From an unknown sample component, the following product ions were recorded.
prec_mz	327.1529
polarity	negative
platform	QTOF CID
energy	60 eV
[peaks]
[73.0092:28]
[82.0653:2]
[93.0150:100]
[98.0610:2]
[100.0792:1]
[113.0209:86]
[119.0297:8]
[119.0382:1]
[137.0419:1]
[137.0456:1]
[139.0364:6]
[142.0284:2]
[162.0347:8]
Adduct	[M-H]-
Formula	C16H22F2N2O3
Smiles	CC(NC(=O)N1CCCC(OCCO)C1)c1cccc(F)c1F
